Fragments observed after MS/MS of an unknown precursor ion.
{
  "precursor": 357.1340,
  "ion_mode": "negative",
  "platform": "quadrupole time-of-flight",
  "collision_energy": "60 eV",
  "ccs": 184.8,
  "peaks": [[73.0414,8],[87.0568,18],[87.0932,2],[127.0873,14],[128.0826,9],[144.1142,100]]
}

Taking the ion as [M+HCOO]-, the neutral mass is 357.1340 - 44.9982 = 312.1358 Da.
Taking C14H21ClN4O2 from the 39 candidates at 10 ppm (+1.6 ppm error, RDBE 6).
Explained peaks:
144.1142 C6H14N3O-, loss of C9H8ClNO3
128.0826 C5H10N3O-, loss of C10H12ClNO3
127.0873 C6H11N2O-, loss of C9H11ClN2O3
87.0568 C3H7N2O-, loss of C12H15ClN2O3
73.0414 C2H5N2O-, loss of C13H17ClN2O3
Thus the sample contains N-(2-amino-2-methylpropyl)-2-({[(4-chlorophenyl)methyl]carbamoyl}amino)acetamide (C14H21ClN4O2), drawn as CC(C)(N)CNC(=O)CNC(=O)NCc1ccc(Cl)cc1.
